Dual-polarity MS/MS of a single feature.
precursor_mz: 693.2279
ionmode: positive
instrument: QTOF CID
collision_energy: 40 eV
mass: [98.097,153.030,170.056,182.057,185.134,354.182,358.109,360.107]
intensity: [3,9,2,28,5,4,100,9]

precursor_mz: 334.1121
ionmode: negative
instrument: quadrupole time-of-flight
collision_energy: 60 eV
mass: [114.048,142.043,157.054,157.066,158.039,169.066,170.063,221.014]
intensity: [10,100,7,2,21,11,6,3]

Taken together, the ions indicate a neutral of 335.1193 from 693.2279 as [2M+Na]+; 335.1194 from 334.1121 as [M-H]-.
- Best-fit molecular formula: C17H21NO4S
- What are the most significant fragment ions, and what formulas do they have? from the [M-H]- precursor, 142.043 C10H6O-, 114.048 C9H6-
- In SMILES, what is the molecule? COc1ccc(S(=O)(=O)NC2CCCCC2O)c2ccccc12
